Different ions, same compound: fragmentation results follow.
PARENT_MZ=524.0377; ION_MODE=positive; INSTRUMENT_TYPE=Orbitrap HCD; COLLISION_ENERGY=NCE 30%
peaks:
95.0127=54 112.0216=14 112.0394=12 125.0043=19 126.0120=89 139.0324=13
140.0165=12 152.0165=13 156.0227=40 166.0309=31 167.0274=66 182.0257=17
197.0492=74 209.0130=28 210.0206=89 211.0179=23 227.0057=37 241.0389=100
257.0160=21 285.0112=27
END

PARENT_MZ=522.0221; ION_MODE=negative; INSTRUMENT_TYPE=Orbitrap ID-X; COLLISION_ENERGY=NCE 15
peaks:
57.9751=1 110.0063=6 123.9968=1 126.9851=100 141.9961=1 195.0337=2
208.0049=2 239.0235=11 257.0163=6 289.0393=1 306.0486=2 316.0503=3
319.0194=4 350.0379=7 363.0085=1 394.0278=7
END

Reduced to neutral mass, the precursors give 523.0304 from 524.0377 as [M+H]+, 523.0294 from 522.0221 as [M-H]-.
formula	C19H17N5O7S3
fragments	from the [M+H]+ precursor, 241.0389 C8H9N4O3S+, 197.0492 C7H9N4OS+, 167.0274 C7H7N2OS+, 126.0120 C4H4N3S+, 95.0127 C5H3O2+
smiles	CON=C(C(=O)NC1C(=O)N2C(C(=O)O)=C(CSC(=O)c3ccco3)CSC12)c1csc(N)n1
name	Ceftiofur
